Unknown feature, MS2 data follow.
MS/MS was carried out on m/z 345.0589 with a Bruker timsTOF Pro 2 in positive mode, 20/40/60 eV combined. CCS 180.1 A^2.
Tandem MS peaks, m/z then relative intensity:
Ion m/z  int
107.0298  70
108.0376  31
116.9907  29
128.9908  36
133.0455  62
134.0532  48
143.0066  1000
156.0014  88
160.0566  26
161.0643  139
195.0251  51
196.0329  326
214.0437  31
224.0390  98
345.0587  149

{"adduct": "[M+H]+", "neutral_mass": "344.0510", "formula": "C13H14ClFN4O2S", "smiles": "O=S(=O)(NCc1cn(Cc2ccc(Cl)c(F)c2)nn1)C1CC1"}
